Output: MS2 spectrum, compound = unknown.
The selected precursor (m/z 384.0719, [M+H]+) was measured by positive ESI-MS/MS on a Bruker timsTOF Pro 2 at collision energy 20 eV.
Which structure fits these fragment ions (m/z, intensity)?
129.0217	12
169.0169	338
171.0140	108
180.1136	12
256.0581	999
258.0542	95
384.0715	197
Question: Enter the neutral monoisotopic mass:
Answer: 383.0641
Question: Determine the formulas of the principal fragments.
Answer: 256.0581 C10H14N3OS2+, 169.0169 C7H6ClN2O+
Question: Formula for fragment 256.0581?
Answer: C10H14N3OS2+
Question: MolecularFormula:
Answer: C15H18ClN5OS2
Question: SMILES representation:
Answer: O=C(CSc1nnc(NC2CCCCC2)s1)Nc1ccc(Cl)cn1
Question: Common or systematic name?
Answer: N-(5-chloropyridin-2-yl)-2-{[5-(cyclohexylamino)-1,3,4-thiadiazol-2-yl]sulfanyl}acetamide
